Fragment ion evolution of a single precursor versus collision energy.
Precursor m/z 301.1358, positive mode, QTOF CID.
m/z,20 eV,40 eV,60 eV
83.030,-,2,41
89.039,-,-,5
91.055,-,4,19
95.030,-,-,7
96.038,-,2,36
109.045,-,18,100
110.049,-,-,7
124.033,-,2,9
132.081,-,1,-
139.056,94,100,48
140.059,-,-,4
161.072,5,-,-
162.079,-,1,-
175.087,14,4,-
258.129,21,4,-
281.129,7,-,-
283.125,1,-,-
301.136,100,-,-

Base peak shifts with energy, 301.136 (C17H18FN2O2+) first, then 109.045 (C7H6F+) at the top of the ramp.
{"adduct": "[M+H]+", "fragments": "258.129 C16H17FNO+, 175.087 C10H11N2O+, 139.056 C8H8FO+, 109.045 C7H6F+, 96.038 C6H5F+, 83.030 C5H4F+", "formula": "C17H17FN2O2", "smiles": "COc1ccc(F)c(CNc2ccc3c(c2)C(=O)NCC3)c1"}
